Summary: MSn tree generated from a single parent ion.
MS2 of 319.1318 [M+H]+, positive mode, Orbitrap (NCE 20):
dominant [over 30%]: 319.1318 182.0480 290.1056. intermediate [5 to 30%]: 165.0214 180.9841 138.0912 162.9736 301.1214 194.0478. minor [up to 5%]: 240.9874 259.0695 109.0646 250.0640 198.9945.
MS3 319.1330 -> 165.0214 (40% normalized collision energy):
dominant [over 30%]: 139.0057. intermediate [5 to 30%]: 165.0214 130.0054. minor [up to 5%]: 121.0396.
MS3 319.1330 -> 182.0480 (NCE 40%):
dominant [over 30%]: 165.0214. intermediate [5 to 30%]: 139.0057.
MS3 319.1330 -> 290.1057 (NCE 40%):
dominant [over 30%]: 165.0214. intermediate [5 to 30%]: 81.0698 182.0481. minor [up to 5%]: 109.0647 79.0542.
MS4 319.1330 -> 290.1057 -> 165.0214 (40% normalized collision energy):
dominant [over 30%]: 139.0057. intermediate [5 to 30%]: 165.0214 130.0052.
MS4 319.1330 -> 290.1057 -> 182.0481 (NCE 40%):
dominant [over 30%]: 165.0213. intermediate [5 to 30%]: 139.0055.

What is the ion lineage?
C16H20ClN4O+ -(C8H14N2O)-> C8H6ClN2+
C16H20ClN4O+ -(C8H11NO)-> C8H9ClN3+
C16H20ClN4O+ -(CH3N)-> C15H17ClN3O+ -(C7H11NO)-> C8H6ClN2+
C16H20ClN4O+ -(CH3N)-> C15H17ClN3O+ -(C7H8O)-> C8H9ClN3+
Question: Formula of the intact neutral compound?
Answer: C16H19ClN4O
Question: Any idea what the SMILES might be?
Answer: O=C(NCc1cn2cc(Cl)ccc2n1)C1CC12CCNCC2
Question: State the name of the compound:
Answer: N-({6-chloroimidazo[1,2-a]pyridin-2-yl}methyl)-6-azaspiro[2.5]octane-1-carboxamide
